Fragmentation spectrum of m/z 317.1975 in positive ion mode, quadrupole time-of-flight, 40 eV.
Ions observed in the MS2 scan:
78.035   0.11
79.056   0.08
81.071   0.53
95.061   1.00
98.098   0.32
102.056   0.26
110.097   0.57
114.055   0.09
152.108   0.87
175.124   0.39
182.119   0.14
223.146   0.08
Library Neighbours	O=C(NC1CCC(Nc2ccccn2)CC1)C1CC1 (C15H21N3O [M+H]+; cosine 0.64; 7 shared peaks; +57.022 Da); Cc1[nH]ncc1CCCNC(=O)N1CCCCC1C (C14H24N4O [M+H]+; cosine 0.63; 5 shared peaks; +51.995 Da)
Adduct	[M+H]+
Formula	C17H24N4O2
Fragments	175.124 C11H15N2+, 152.108 C9H14NO+, 110.097 C7H12N+, 95.061 C5H7N2+, 81.071 C6H9+
Smiles	CC(=O)N1CC(C(=O)NC2CCC(Nc3ccccn3)CC2)C1
